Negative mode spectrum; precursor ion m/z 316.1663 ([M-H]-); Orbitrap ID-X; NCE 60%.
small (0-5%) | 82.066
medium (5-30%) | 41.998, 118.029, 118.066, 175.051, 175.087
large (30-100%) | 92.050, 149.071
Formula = C17H23N3O3
Smiles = CNC(=O)c1cccc(NC(=O)C2(N3CCOCC3)CCC2)c1
